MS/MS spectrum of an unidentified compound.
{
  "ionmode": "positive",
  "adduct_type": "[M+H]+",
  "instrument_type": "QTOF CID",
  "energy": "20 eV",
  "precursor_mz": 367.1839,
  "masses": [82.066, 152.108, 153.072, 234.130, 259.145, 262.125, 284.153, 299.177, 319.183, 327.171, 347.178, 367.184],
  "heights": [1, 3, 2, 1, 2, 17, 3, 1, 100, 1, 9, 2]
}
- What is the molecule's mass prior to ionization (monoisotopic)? 366.1755
- Formula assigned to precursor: C19H25F2N2O3+
- Assigned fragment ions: 347.178 C19H24FN2O3+
- Annotate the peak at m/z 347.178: C19H24FN2O3+
- What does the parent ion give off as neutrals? FH (hydrogen fluoride) to 347.178
- From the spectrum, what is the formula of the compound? C19H24F2N2O3
- How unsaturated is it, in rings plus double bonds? 8
- Structural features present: amide; benzene ring; piperidine
- Inferred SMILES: CCOc1ccccc1C(F)(F)C(=O)N1CCC(NC(=O)C2CC2)CC1
